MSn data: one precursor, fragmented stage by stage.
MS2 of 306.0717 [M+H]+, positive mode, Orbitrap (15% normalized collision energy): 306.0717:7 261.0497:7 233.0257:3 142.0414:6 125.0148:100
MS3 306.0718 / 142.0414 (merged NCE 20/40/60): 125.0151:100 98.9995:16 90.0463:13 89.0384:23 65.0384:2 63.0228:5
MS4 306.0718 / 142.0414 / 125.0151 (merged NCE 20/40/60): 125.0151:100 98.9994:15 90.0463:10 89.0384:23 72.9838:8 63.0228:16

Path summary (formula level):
C16H17ClNOS+, minus C9H8OS gives C7H9ClN+, minus H3N gives C7H6Cl+
1. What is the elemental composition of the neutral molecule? C16H16ClNOS
2. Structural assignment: Cc1ccc(SCC(=O)NCc2ccc(Cl)cc2)cc1
